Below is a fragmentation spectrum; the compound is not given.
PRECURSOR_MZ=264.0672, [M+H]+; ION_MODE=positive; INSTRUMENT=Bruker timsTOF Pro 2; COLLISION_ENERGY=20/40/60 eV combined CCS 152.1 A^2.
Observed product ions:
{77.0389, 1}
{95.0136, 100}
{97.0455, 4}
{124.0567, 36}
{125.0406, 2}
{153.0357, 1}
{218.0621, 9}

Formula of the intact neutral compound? C13H10FNO4. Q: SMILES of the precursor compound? c1(F)ccccc1C(NC(=O)c1ccoc1)C(=O)O.
